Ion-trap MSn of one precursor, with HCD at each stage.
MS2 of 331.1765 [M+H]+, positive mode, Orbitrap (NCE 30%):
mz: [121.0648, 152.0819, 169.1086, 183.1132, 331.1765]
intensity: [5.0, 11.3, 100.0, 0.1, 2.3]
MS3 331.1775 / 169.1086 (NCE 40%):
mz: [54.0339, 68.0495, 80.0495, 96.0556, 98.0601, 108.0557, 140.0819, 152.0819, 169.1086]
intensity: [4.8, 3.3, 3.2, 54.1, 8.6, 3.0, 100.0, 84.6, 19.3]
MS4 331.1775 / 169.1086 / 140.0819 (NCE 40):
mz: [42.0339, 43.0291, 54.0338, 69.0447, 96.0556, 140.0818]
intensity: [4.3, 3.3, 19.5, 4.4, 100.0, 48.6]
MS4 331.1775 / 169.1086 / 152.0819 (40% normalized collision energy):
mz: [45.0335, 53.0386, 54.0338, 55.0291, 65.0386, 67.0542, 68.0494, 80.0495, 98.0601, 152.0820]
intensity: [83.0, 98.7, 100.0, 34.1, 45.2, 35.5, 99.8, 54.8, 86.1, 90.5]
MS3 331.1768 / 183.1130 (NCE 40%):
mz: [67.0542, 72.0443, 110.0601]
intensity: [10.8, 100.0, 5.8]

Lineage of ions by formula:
C17H23N4O3+, minus C10H10O2 gives C7H13N4O+, minus CH3N gives C6H10N3O+
C17H23N4O3+, minus C10H10O2 gives C7H13N4O+, minus H3N gives C7H10N3O+
Formula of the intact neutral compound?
C17H22N4O3
Inferred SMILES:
COc1ccccc1CCC(=O)NCc1nnc2n1CCOCC2
